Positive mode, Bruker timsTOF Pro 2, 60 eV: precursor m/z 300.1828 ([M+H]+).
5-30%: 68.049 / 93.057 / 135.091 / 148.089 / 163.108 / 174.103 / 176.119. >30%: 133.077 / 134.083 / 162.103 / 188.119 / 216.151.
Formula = C16H21N5O
Smiles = Cc1noc(C2CCCN(c3cc(C)nc(C4CC4)n3)C2)n1
Name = 2-cyclopropyl-4-methyl-6-[3-(3-methyl-1,2,4-oxadiazol-5-yl)piperidin-1-yl]pyrimidine
